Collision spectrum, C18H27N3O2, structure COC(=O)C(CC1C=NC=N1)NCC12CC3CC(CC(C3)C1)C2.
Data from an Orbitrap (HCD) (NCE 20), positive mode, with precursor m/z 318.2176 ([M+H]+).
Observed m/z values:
(318.219, 100) [C18H28N3O2+]
(258.197, 12) [C16H24N3+]
(149.133, 3) [C11H17+]
(83.060, 3) [C4H7N2+]
